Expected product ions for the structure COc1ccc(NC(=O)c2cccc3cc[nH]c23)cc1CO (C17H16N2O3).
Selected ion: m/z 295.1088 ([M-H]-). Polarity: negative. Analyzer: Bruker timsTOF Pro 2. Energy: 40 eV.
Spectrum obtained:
91.042 = 5; 107.037 = 4 (C6H5NO-); 114.034 = 3 (C8H4N-); 115.042 = 28; 118.030 = 4 (C7H4NO-); 119.036 = 4 (C7H5NO-); 134.025 = 20 (C7H4NO2-); 135.032 = 20 (C7H5NO2-); 137.048 = 83 (C7H7NO2-); 141.045 = 3 (C9H5N2-); 162.019 = 32 (C8H4NO3-); 164.036 = 39 (C8H6NO3-); 208.076 = 15; 233.072 = 24 (C15H9N2O-); 249.066 = 4 (C15H9N2O2-); 250.074 = 11 (C15H10N2O2-); 251.082 = 69 (C15H11N2O2-); 261.067 = 9 (C16H9N2O2-); 263.082 = 41 (C16H11N2O2-); 279.078 = 100 (C16H11N2O3-)
